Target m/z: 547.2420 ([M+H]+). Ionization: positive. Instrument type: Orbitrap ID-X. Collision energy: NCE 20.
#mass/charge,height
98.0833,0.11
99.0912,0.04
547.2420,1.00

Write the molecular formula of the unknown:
C30H29F3N6O
Substructures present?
amide; tertiary amine; benzene ring; piperazine; pyrazole; pyrimidine; trifluoromethyl
Structure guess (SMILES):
CCc1ccc(C(=O)Nc2cc(CN3CCN(C)CC3)cc(C(F)(F)F)c2)cc1C#Cc1cnc2ccnn2c1
